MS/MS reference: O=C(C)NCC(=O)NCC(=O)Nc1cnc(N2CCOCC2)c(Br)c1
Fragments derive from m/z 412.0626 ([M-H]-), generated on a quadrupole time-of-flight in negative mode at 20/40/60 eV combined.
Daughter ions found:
78.9197(41), 113.0360(4), 114.0200(2), 148.0518(3), 155.0462(28), 164.0463(4), 177.0783(8), 313.0319(76), 412.0632(100)
